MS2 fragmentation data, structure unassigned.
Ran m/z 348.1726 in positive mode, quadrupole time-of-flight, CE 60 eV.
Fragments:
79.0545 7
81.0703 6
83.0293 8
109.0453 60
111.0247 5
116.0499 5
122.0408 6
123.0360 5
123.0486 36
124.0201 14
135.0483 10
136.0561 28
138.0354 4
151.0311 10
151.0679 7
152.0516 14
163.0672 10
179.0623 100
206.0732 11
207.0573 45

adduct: [M+H]+
diagnostic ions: 109.0453 = fluorobenzyl
formula: C18H22FN3O3
groups: amide; urea; benzene ring; morpholine; aryl fluoride
smiles: O=C1NCCN1c1ccc(F)c(C(=O)N2CCOCC23CCCC3)c1
name: 1-(4-fluoro-3-{9-oxa-6-azaspiro[4.5]decane-6-carbonyl}phenyl)imidazolidin-2-one
